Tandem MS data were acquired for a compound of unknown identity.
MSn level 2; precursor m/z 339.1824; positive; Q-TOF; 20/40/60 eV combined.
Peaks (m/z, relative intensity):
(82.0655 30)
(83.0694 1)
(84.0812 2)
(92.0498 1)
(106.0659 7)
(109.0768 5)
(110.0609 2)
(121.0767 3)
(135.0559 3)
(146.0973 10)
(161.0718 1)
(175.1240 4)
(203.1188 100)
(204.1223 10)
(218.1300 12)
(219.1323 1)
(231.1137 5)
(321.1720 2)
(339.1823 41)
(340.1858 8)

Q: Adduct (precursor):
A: [M+H]+
Q: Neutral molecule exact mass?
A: 338.1743
Q: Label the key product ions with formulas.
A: 218.1300 C12H16N3O+, 203.1188 C12H15N2O+, 109.0768 C6H9N2+, 106.0659 C7H8N+, 82.0655 C5H8N+
Q: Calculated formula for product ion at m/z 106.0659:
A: C7H8N+
Q: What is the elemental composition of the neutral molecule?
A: C19H22N4O2
Q: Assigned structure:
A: Cc1cccc(NC(=O)C2CCCN2CC(=O)Nc2ccccc2)n1
